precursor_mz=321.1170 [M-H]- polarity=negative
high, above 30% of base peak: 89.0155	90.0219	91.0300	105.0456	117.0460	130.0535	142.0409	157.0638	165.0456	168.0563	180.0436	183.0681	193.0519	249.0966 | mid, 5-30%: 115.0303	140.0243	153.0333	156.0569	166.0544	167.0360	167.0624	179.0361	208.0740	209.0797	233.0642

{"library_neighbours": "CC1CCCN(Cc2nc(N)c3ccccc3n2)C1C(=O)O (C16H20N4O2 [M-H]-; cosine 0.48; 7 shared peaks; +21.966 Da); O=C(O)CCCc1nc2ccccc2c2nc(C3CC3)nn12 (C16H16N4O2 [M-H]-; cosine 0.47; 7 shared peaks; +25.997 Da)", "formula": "C15H16F2N4O2", "smiles": "CC(C)c1nc(C=Cc2cn(C)nc2C(F)F)ncc1C(=O)O", "instrument": "Bruker timsTOF Pro 2", "collision_energy": "60 eV", "ccs": "187.4"}
